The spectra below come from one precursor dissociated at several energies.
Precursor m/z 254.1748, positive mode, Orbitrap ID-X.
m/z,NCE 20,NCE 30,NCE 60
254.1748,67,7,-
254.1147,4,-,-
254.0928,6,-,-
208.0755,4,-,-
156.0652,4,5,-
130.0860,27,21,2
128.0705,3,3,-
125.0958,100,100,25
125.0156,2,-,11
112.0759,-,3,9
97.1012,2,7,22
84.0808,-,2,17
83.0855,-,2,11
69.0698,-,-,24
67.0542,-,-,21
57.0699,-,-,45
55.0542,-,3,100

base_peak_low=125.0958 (C8H13O+); base_peak_high=55.0542 (C4H7+)
Which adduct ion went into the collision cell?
[M+H]+
Product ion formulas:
130.0860 C6H12NO2+; 125.0958 C8H13O+; 97.1012 C7H13+; 84.0808 C5H10N+; 83.0855 C6H11+; 69.0698 C5H9+; 67.0542 C5H7+; 57.0699 C4H9+
Composition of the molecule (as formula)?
C14H23NO3
Proposed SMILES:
CC1(C)C(C(=O)N2CCC(C(=O)O)CC2)C1(C)C
